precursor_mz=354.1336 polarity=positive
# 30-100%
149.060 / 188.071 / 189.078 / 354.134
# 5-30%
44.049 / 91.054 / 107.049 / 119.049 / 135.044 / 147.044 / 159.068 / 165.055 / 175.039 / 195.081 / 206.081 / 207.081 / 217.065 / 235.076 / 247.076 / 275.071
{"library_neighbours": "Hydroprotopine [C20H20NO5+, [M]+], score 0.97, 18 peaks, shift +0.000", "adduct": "[M+H]+", "candidate_formulas": "C20H19NO5 (0.0 ppm), C10H23ClF3N5OS (-0.2 ppm), C15H20ClN5O3 (+2.4 ppm), C21H15N5O (-3.8 ppm), C9H22ClF2N5O5 (-4.0 ppm); 38 CHNOPSFCl formulas within 5 ppm", "formula": "C20H19NO5", "fragments": "275.071 C18H11O3+, 135.044 C8H7O2+, 107.049 C7H7O+, 91.054 C7H7+", "diagnostic_ions": "135.044 = methylenedioxybenzyl or methoxybenzoyl; 107.049 = hydroxybenzyl; 91.054 = benzyl/tropylium", "class": "Alkaloids and derivatives / Protopine alkaloids", "name": "protopine", "smiles": "CN1CCc2cc3c(cc2C(=O)Cc2ccc4c(c2C1)OCO4)OCO3", "reported_from": "Chelidonium majus, Fumaria vaillantii, Corydalis yanhusuo and 140 more", "instrument": "Orbitrap ID-X", "collision_energy": "NCE 20/45/60 merged"}
